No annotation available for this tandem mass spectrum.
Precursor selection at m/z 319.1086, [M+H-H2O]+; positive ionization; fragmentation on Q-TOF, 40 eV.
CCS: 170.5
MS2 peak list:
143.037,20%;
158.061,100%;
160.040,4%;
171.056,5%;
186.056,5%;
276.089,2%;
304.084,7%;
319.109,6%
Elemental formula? C19H16N2O4. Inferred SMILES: c12cc(CNC(=O)Cn3ccc(=O)c4ccccc43)ccc1OCO2.
